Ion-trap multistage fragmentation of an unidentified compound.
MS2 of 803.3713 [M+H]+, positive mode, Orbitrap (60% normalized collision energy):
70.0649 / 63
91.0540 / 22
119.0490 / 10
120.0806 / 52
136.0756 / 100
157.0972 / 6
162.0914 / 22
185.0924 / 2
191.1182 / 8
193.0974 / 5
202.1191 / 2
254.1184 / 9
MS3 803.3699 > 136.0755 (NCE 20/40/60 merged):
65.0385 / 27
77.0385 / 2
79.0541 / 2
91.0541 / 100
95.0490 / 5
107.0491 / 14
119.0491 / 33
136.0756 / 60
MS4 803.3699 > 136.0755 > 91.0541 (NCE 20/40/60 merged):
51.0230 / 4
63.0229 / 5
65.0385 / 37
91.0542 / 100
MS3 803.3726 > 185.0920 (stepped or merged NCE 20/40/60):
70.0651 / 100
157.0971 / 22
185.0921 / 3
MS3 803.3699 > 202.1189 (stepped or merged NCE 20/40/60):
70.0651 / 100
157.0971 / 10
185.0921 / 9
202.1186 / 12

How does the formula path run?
C40H51N8O10+ -(C32H41N7O9)-> C8H10NO+ -(CH3NO)-> C7H7+
C40H51N8O10+ -(C32H38N6O7)-> C8H13N2O3+
C40H51N8O10+ -(C32H35N5O7)-> C8H16N3O3+
{"formula": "C40H50N8O10", "name": "Dermorphin", "smiles": "C(C)(NC(=O)C(N)Cc1ccc(O)cc1)C(=O)NC(Cc1ccccc1)C(=O)NCC(=O)NC(Cc1ccc(O)cc1)C(=O)N1CCCC1C(=O)NC(CO)C(N)=O"}
